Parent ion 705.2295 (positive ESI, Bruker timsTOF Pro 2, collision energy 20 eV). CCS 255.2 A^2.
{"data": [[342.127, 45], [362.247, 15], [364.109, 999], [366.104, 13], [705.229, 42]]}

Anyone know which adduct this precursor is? [2M+Na]+. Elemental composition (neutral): C18H19N3O2S.
